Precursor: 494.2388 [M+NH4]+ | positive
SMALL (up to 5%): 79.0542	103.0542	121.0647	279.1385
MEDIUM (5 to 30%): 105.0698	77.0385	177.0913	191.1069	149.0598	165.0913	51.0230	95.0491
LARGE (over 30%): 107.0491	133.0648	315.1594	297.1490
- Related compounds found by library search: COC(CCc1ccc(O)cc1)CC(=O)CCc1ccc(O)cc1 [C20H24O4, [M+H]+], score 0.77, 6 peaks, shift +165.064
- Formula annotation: C25H32O9
- Marker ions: 107.0491 = hydroxybenzyl; 77.0385 = phenyl
- npclassifier: Shikimates and Phenylpropanoids / Diarylheptanoids / Linear diarylheptanoids
- Known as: 1,7-bis(4-hydroxyphenyl)-5-[(2R,3R,4S,5S,6R)-3,4,5-trihydroxy-6-(hydroxymethyl)oxan-2-yl]oxyheptan-3-one
- SMILES: O=C(CCc1ccc(O)cc1)CC(CCc1ccc(O)cc1)OC1OC(CO)C(O)C(O)C1O
- Predominant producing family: Betulaceae
- Instrument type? Orbitrap ID-X, MSn scans merged into one pseudo-MS2
- Which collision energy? merged NCE 15/20/40/60
